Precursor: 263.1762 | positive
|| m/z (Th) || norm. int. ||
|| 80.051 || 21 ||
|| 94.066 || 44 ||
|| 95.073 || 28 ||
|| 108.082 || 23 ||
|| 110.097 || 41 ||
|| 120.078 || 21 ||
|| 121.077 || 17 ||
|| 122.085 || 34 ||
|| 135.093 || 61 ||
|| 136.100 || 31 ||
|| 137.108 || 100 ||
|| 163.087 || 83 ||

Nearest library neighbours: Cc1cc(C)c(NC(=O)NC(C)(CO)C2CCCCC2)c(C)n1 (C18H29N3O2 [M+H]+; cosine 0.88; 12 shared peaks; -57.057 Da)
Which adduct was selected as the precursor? [M+H]+
Possible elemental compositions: C8H22N8S (+0.4 ppm), C15H22N2O2 (+3.0 ppm), C13H27O3P (-3.3 ppm), C10H23ClN6 (+6.3 ppm), C12H26N2O2S (-9.8 ppm); 8 CHNOPSFCl formulas within 10 ppm
Assigned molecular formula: C15H22N2O2
Ion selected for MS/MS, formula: C15H23N2O2+
Main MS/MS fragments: 163.087 C9H11N2O+, 137.108 C8H13N2+, 135.093 C8H11N2+, 110.097 C7H12N+, 94.066 C6H8N+
Translate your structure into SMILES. Cc1cc(C)c(NC(=O)C2CCCOC2C)c(C)n1
Instrument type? Bruker timsTOF Pro 2
Collision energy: 60 eV
Collision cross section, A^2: 162.1
